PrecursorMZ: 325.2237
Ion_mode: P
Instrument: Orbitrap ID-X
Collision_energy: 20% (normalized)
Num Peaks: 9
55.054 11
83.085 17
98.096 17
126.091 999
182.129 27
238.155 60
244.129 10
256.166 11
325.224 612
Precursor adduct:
[M+H]+
Neutral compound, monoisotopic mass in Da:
324.2161
Candidate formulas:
C16H28N4O3 (+0.9 ppm), C13H29FN4O4 (-2.7 ppm), C11H29ClN8O (+3.5 ppm), C14H33N2O4P (-4.2 ppm); 9 CHNOPSFCl formulas within 5 ppm
What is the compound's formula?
C16H28N4O3
Connectivity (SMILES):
O=C(N1CCCCCC1)N1CCN(C(=O)N2CCOCC2)CC1
